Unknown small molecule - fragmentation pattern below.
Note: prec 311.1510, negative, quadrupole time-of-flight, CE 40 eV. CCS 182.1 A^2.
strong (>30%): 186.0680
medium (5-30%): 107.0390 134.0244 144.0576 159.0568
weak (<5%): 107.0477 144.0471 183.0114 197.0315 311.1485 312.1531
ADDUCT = [M-H]-
NEUTRAL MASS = 312.1586
PRECURSOR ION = C17H19N4O2-
FRAGMENTS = 186.0680 C10H8N3O-, 144.0471 C9H6NO-, 134.0244 C7H4NO2-
FORMULA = C17H20N4O2
RDBE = 10
GROUPS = amide, secondary amine, benzene ring, piperidine
SMILES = CC1NCCCC1C(=O)Nc1ccc(Oc2cnccn2)cc1
